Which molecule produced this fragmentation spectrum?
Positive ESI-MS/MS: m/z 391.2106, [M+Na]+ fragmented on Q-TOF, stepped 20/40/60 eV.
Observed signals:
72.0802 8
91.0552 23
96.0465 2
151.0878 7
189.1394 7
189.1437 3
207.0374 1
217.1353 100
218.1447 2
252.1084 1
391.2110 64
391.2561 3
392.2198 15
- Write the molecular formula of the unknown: C21H28N4O2
- Resolved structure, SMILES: C1CCC(c2nc(CN(C)C3CCN(Cc4ccccc4)C3=O)no2)CC1
- Name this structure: 1-benzyl-3-{[(5-cyclohexyl-1,2,4-oxadiazol-3-yl)methyl](methyl)amino}pyrrolidin-2-one
